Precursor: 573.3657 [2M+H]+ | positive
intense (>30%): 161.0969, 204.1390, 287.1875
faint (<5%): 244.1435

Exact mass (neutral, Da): 286.1794
Molecular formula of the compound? C16H22N4O
Detected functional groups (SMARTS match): tertiary amine; benzene ring
Top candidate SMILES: C1c2cccc(CN(C)Cc3nncn3C)c2OC1(C)C
Which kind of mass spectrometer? Bruker timsTOF Pro 2
Which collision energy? 40 eV
Collision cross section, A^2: 242.9
